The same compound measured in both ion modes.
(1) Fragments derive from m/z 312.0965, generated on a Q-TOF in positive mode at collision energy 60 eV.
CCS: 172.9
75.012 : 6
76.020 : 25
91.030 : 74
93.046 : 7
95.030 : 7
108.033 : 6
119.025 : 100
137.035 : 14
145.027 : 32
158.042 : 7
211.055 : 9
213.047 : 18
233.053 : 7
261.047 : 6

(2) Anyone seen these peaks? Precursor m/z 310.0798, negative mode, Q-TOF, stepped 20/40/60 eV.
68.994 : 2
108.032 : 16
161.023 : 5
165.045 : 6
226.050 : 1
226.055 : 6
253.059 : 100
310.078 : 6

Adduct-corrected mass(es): 311.0892 from 312.0965 as [M+H]+, 311.0871 from 310.0798 as [M-H]-.
Formula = C14H12F3N3O2
Fragments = from the [M+H]+ precursor, 261.047 C13H7F2N2O2+; 145.027 C7H4F3+; 137.035 C6H5N2O2+
Smiles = CNC(=O)Nc1ccc(Oc2ccc(C(F)(F)F)cc2)nc1
